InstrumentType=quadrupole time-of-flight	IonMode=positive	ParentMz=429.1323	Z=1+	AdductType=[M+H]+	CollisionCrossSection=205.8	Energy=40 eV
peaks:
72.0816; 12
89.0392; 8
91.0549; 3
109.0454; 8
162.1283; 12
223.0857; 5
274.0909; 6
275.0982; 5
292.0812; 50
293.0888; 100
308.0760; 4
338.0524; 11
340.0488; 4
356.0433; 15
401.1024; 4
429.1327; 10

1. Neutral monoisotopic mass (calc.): 428.1242
2. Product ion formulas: 356.0433 C13H9F3N5O2S+, 292.0812 C13H9F3N5+, 72.0816 C4H10N+
3. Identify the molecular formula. C17H19F3N6O2S
4. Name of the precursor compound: N,N-diethyl-4-({[3-(trifluoromethyl)-[1,2,4]triazolo[4,3-b]pyridazin-6-yl]amino}methyl)benzene-1-sulfonamide
5. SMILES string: c1cc(S(=O)(=O)N(CC)CC)ccc1CNc1ccc2nnc(C(F)(F)F)n2n1
